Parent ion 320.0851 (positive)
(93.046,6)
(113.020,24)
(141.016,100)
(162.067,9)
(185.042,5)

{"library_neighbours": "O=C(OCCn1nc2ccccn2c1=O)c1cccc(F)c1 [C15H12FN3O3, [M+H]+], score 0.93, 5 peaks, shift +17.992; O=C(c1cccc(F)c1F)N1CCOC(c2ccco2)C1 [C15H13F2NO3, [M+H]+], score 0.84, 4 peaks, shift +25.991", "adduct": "[M+H]+", "neutral_mass": "319.0768", "candidate_formulas": "C17H15ClFNO2 (+0.9 ppm), C9H19ClFN3O4S (+2.9 ppm), C15H11F2N3O3 (+3.1 ppm), C12H18ClN3O3S (+6.5 ppm), C8H16F3N5OS2 (+9.4 ppm); 67 CHNOPSFCl formulas within 10 ppm", "formula": "C15H11F2N3O3", "rdbe": "11", "smiles": "O=C(OCCn1nc2ccccn2c1=O)c1ccc(F)c(F)c1", "instrument": "Bruker timsTOF Pro 2", "collision_energy": "40 eV", "ccs": "169.5"}
